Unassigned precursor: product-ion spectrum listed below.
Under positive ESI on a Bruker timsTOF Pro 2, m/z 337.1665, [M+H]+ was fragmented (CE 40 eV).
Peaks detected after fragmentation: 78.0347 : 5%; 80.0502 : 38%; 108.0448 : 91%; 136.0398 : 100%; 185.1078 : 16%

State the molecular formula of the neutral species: C19H20N4O2. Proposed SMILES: N#Cc1ccccc1N1CCCC(NC(=O)Cn2ccccc2=O)C1.
